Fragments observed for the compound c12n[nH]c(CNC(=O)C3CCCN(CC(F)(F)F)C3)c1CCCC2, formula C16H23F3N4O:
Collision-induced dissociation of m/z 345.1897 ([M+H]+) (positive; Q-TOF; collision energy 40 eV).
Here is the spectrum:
m/z (Th) = 107.061 126.053 135.092 138.053 149.071 166.084 194.079 211.105
I = 3.6 2.6 100.0 5.3 4.1 54.5 5.0 5.2
CCS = 179.1
